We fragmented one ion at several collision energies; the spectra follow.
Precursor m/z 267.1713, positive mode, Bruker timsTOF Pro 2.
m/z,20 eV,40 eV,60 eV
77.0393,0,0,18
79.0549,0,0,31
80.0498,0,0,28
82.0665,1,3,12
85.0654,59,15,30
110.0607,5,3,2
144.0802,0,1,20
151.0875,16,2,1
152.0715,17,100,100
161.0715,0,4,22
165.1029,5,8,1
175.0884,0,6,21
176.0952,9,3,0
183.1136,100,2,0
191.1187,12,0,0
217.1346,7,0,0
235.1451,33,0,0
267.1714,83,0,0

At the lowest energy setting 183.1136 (C9H15N2O2+) is the base peak; at the highest, 152.0715 (C8H10NO2+) is.
{"adduct": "[M+H]+", "fragments": "235.1451 C13H19N2O2+; 191.1187 C11H15N2O+; 183.1136 C9H15N2O2+; 175.0884 C10H11N2O+; 161.0715 C9H9N2O+; 152.0715 C8H10NO2+; 151.0875 C8H11N2O+; 85.0654 C5H9O+", "formula": "C14H22N2O3", "name": "5-tert-butyl-N-methyl-N-[(1s,3s)-3-methoxycyclobutyl]-1,2-oxazole-3-carboxamide", "smiles": "COC1CC(N(C)C(=O)c2cc(C(C)(C)C)on2)C1"}
